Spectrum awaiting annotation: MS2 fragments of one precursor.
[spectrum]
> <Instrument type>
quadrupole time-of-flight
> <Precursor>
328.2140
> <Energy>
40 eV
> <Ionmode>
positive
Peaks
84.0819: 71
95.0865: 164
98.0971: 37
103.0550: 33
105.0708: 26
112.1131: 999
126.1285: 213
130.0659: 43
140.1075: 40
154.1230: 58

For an [M+H]+ ion, the uncharged species has mass 328.2140 - 1.0073 = 327.2067 Da.
Against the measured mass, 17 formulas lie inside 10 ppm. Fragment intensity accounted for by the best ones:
C15H26FN5O2 -1.0 ppm, 97%
C18H25N5O +2.5 ppm, 100%
C16H30N3O2P -2.6 ppm, 97%
C15H29N5OS -7.8 ppm, 97%
Given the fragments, C18H25N5O is the most plausible formula (+2.5 ppm; RDBE 9).
Fragment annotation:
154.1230 C9H16NO+, loss of C9H10N4
140.1075 C8H14NO+, loss of C10H12N4
126.1285 C8H16N+, loss of C10H10N4O
112.1131 C7H14N+, loss of C11H12N4O
103.0550 C8H7+, loss of C10H19N5O
98.0971 C6H12N+, loss of C12H14N4O
95.0865 C7H11+, loss of C11H15N5O
84.0819 C5H10N+, loss of C13H16N4O; tetrahydropyridinium (piperidine type)
Give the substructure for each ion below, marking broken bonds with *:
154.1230 *CC(=O)N1CCCCC1CC
140.1075 *C(=O)N1CCCCC1CC
112.1131 *N1CCCCC1CC
103.0550 *Cc1ccccc1C
What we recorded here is 1-(2-ethylpiperidin-1-yl)-2-{5-[(2-methylphenyl)methyl]-2H-1,2,3,4-tetrazol-2-yl}ethan-1-one, with formula C18H25N5O and SMILES CCC1CCCCN1C(=O)Cn1nnc(Cc2ccccc2C)n1.
